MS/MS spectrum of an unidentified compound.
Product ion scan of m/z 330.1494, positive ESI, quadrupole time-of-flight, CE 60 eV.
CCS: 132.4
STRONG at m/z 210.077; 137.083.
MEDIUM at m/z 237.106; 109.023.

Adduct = [M+H]+
Precursor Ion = C15H20N7S+
Formula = C15H19N7S
Smiles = Cc1csc2ncnc(N3CCC(c4nc(=N)n(C)[nH]4)CC3)c12
